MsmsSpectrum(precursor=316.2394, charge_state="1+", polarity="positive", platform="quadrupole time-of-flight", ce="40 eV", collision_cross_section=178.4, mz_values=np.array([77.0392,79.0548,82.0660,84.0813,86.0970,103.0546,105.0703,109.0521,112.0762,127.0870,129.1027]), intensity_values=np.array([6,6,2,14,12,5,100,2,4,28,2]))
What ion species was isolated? [M+H]+
Formula: C19H29N3O
Enter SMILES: C=C(C)CN(C)C(=O)NC1CCN(C(C)c2ccccc2)CC1
